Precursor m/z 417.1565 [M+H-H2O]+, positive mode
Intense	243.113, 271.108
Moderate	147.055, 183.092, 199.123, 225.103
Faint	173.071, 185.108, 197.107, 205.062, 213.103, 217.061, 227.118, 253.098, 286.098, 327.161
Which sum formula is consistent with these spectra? C23H22N4O5
Key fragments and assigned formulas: 271.108 C15H15N2O3+, 243.113 C14H15N2O2+, 227.118 C14H15N2O+, 225.103 C14H13N2O+, 213.103 C13H13N2O+, 199.123 C13H15N2+, 183.092 C12H11N2+, 147.055 C8H7N2O+
What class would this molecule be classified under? Organoheterocyclic compounds > Diazanaphthalenes > Benzodiazines
Which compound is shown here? Tryptoquivaline Q
Any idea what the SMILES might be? CC1(C)NC2N(C1=O)c1ccccc1C2(O)CC(C(=O)O)n1cnc2ccccc2c1=O
MS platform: Orbitrap ID-X
Energy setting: NCE 30
